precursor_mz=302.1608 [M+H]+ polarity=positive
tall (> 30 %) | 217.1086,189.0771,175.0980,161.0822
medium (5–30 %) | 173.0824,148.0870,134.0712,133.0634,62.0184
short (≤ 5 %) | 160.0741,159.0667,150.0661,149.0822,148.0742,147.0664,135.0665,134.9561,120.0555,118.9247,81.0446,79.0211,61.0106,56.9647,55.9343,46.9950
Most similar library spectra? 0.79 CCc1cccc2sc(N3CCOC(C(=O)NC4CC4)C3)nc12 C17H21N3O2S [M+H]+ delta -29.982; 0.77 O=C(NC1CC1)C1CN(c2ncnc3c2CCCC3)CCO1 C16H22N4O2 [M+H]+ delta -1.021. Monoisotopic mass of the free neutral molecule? 301.1539. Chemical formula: C15H19N5O2. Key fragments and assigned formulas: 217.1086 C11H13N4O+, 189.0771 C9H9N4O+, 175.0980 C9H11N4+, 161.0822 C8H9N4+, 134.0712 C7H8N3+. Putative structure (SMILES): Cn1c(N2CCOC(C(=O)NC3CC3)C2)nc2cccnc21. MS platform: Orbitrap ID-X. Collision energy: NCE 60.
